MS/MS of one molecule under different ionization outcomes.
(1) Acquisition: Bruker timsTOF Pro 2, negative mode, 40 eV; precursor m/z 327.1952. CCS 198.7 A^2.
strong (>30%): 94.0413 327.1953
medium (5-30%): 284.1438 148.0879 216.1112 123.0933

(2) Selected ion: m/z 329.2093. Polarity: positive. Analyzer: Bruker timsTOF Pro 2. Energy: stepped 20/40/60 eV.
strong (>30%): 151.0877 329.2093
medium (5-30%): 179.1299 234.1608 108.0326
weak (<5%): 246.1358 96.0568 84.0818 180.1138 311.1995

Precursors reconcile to 328.2025 from 327.1952 as [M-H]-, 328.2020 from 329.2093 as [M+H]+.
Molecular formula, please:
C17H24N6O
Assign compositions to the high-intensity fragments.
from the [M-H]- precursor, 148.0879 C8H10N3-; 123.0933 C7H11N2-; 94.0413 C4H4N3-
Report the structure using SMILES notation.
C1CC(Nc2cccnn2)CCN1C(=O)c1cc(CC(C)C)n[nH]1
Identify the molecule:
N-{1-[3-(2-methylpropyl)-1H-pyrazole-5-carbonyl]piperidin-4-yl}pyridazin-3-amine
